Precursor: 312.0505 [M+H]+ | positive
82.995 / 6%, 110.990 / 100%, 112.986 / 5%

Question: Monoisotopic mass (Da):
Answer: 311.0428
Question: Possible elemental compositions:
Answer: C14H11F2NO3S (+1.5 ppm), C9H6F5N5O2 (-3.0 ppm), C14H14FNO2S2 (-5.7 ppm), C11H11Cl2N7 (-6.7 ppm), C15H10N3O3P (-8.9 ppm); 69 CHNOPSFCl formulas within 10 ppm
Question: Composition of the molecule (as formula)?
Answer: C14H11F2NO3S
Question: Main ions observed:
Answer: 110.990 C5H3OS+; 82.995 C4H3S+
Question: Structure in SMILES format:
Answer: COC(=O)C(NC(=O)c1ccsc1)c1cc(F)ccc1F
Question: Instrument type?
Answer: Bruker timsTOF Pro 2
Question: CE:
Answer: 40 eV
Question: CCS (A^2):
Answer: 163.2
